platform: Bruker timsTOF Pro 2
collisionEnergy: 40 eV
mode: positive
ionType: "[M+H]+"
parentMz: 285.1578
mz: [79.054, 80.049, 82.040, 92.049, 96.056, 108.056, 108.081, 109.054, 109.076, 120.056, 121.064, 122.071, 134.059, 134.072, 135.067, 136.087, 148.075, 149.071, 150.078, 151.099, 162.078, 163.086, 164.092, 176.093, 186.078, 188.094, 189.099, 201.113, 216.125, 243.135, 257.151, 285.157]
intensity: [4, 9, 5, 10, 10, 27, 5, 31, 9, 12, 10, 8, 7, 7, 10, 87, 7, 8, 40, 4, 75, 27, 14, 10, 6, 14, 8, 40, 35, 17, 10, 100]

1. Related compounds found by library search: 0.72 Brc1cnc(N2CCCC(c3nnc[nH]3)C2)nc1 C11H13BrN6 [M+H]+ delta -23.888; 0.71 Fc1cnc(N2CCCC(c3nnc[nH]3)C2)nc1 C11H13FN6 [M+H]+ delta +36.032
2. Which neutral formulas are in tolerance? C10H17FN8O (-1.4 ppm), C15H19F3N2 (+1.7 ppm), C12H20F4N2O (-2.3 ppm), C13H16N8 (+2.6 ppm), C10H22F2N4OS (+8.0 ppm); 19 CHNOPSFCl formulas within 10 ppm
3. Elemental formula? C13H16N8
4. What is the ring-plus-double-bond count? 10
5. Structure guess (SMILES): Cc1cc(N2CCCC(c3nnc[nH]3)C2)n2ncnc2n1
6. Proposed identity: 1-{5-methyl-[1,2,4]triazolo[1,5-a]pyrimidin-7-yl}-3-(4H-1,2,4-triazol-3-yl)piperidine
